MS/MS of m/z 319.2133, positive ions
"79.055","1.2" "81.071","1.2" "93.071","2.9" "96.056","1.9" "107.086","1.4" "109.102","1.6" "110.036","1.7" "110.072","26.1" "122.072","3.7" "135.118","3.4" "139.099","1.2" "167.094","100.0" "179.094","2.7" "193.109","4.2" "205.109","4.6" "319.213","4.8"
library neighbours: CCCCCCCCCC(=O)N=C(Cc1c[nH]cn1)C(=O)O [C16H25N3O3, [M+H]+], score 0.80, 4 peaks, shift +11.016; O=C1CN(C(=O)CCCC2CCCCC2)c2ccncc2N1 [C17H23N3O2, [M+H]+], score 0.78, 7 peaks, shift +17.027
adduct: [M+H]+
candidate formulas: C17H26N4O2 (+1.4 ppm), C16H31ClN2O2 (-4.3 ppm), C15H25F3N4 (+9.1 ppm), C14H30N4O2S (-9.2 ppm); 15 CHNOPSFCl formulas within 10 ppm
formula: C17H26N4O2
precursor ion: C17H27N4O2+
smiles: CN1CCn2nc(NC(=O)CCC3CCCCCC3)cc2C1=O
instrument: Bruker timsTOF Pro 2
collision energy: 40 eV
ccs: 188.4
